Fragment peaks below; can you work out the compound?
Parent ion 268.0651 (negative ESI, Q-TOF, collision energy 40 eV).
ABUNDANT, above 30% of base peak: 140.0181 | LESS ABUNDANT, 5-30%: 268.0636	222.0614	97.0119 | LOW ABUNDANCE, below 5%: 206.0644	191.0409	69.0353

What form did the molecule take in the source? [M-H]-. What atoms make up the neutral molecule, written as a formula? C12H15NO4S. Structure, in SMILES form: Cc1cscc1C(=O)N1CCC(O)(C(=O)O)CC1. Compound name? 4-hydroxy-1-(4-methylthiophene-3-carbonyl)piperidine-4-carboxylic acid.
